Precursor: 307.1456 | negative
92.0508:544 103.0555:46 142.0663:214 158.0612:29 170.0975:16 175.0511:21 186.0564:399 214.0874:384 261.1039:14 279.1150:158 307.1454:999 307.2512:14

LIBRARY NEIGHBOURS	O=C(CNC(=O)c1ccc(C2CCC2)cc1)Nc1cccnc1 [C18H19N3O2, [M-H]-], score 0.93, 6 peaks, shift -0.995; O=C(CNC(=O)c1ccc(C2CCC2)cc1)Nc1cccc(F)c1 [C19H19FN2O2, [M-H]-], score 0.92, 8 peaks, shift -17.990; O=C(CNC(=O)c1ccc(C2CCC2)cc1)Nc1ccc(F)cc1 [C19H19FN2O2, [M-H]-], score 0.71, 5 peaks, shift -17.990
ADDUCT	[M-H]-
FORMULA	C19H20N2O2
PRECURSOR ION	C19H19N2O2-
FRAGMENTS	279.1150 C17H15N2O2-, 214.0874 C13H12NO2-, 186.0564 C11H8NO2-, 142.0663 C10H8N-, 103.0555 C8H7-, 92.0508 C6H6N-
SMILES	c1cc(C2CCC2)ccc1C(=O)NCC(=O)Nc1ccccc1
INSTRUMENT	Bruker timsTOF Pro 2
COLLISION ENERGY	20/40/60 eV combined
CCS	186.4
